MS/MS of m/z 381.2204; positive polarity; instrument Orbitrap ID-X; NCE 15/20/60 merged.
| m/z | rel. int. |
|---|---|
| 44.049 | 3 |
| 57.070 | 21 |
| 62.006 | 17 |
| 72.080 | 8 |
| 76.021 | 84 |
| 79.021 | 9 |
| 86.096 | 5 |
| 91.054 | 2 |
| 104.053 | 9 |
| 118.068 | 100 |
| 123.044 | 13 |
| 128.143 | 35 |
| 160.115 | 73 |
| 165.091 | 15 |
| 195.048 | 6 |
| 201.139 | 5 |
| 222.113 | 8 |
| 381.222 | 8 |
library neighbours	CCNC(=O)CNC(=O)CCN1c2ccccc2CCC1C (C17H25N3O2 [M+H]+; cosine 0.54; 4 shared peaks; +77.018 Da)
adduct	[M+H]+
formula	C20H32N2O3S
fragments	160.115 C8H18NS+, 128.143 C8H18N+, 118.068 C5H12NS+
diagnostic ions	91.054 = benzyl/tropylium, 57.070 = butyl cation
class	Organoheterocyclic compounds > Coumarans
smiles	CCCCN(CCCC)SN(C)C(=O)Oc1cccc2c1OC(C)(C)C2
name	Carbosulfan
